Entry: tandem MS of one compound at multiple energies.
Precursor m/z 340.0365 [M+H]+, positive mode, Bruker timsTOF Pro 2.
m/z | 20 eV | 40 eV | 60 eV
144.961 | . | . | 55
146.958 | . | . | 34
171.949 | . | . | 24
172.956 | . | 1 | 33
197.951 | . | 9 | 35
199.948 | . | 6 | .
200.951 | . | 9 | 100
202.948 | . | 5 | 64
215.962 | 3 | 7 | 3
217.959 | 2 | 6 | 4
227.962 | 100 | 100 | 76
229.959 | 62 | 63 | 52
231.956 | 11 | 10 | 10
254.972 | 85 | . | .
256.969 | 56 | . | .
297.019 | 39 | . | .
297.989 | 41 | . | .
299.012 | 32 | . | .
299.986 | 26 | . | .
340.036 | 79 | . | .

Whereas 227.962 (C9H4Cl2NO2+) is the most intense fragment under gentle conditions, 200.951 (C8H3Cl2O2+) prevails under harsh ones.
Q: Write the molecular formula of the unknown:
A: C13H11Cl2N5O2
Q: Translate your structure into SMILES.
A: CCCn1nnnc1CN1C(=O)c2cc(Cl)c(Cl)cc2C1=O
Q: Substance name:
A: 5,6-dichloro-2-[(1-propyl-1H-1,2,3,4-tetrazol-5-yl)methyl]-2,3-dihydro-1H-isoindole-1,3-dione
